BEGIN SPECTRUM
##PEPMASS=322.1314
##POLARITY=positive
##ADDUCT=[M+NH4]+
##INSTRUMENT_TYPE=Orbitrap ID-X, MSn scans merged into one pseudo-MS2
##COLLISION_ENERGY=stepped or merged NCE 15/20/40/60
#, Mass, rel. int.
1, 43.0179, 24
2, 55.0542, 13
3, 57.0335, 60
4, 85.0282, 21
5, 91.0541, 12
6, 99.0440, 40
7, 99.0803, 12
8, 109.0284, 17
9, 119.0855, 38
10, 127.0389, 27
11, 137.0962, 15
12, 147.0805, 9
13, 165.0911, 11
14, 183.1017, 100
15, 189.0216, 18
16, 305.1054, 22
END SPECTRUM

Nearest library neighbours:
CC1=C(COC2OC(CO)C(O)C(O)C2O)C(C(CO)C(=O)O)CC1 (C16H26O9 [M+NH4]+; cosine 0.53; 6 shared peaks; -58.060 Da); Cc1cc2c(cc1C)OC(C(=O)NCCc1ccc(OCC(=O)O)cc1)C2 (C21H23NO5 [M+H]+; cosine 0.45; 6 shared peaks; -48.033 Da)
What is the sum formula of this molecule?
C13H20O6S
What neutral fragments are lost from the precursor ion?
H3N (ammonia from the adduct) to 305.1054
Count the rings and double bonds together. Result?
4
Identify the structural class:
Fatty Acyls / Fatty acids and conjugates
SMILES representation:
CC1CCC(=O)CC(SCC(O)C(=O)O)CCC(=O)O1
